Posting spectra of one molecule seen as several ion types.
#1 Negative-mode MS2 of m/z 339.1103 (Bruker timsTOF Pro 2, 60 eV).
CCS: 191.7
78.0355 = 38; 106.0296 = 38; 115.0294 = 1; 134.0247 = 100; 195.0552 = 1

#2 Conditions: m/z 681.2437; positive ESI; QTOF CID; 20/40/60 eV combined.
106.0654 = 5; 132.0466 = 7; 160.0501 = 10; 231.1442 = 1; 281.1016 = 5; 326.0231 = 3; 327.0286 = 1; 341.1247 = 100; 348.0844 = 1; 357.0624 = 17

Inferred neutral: 340.1176 from 339.1103 as [M-H]-, 340.1182 from 681.2437 as [2M+H]+
Formula: C17H16N4O4
Fragments: from the [2M+H]+ precursor, 341.1247 C17H17N4O4+, 160.0501 C8H6N3O+, 106.0654 C7H8N+
Smiles: c1(C(=O)Nc2ccc(OCC(=O)OC)cc2)ccc2c(c1)nnn2C
